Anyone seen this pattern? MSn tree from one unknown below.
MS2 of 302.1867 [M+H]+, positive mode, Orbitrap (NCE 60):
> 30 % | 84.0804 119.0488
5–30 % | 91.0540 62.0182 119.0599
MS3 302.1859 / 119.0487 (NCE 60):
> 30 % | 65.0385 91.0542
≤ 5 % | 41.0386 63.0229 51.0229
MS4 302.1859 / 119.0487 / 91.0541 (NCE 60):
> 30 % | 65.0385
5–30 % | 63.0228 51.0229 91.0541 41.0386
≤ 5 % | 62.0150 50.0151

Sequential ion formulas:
C17H24N3O2+, minus C9H17N3O gives C8H7O+, minus CO gives C7H7+
What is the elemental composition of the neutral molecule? C17H23N3O2. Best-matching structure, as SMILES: Cc1ccc(C(=O)N2CCN(C(=O)CN3CCCC3)C2)cc1.
